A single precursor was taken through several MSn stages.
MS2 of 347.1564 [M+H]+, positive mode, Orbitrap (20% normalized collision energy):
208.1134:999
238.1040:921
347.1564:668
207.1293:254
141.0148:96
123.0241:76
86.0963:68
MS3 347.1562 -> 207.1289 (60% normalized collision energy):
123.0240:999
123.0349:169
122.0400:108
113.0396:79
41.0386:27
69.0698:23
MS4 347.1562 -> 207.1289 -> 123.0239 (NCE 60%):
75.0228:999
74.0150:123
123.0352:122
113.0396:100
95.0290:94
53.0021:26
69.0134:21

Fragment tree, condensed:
C19H21F2N2O2+ -(C7H5FO2)-> C12H16FN2+
1. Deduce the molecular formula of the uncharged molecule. C19H20F2N2O2
2. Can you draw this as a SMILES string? CC(C)(CNC(=O)c1ccccc1F)CNC(=O)c1ccccc1F
